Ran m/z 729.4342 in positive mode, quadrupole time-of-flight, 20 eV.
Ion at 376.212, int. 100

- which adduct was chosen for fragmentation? [2M+Na]+
- Which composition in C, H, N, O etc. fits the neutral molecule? C20H27N5O
- What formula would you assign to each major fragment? 376.212 C20H27N5NaO+
